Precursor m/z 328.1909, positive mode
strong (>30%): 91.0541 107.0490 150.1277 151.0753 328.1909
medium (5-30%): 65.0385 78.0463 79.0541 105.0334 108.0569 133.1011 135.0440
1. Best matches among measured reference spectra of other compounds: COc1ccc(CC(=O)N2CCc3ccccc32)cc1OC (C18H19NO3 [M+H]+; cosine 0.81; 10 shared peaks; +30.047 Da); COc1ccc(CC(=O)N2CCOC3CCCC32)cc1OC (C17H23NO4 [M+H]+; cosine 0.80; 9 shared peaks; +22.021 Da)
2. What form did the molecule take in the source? [M+H]+
3. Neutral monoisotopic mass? 327.1834
4. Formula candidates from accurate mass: C11H27FN5O3P (+0.2 ppm), C20H25NO3 (+0.5 ppm), C13H31ClN3O2P (-1.9 ppm), C15H28F3NOS (-2.3 ppm), C17H26FNO4 (-2.9 ppm); 14 CHNOPSFCl formulas within 5 ppm
5. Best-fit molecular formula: C20H25NO3
6. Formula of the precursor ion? C20H26NO3+
7. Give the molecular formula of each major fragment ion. 151.0753 C9H11O2+; 150.1277 C10H16N+; 133.1011 C10H13+; 107.0490 C7H7O+; 91.0541 C7H7+
8. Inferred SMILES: COc1ccc(CC(=O)NCCCCc2ccccc2)cc1OC
9. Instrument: Orbitrap ID-X, MSn scans merged into one pseudo-MS2
10. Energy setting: stepped or merged NCE 20/30/40/60
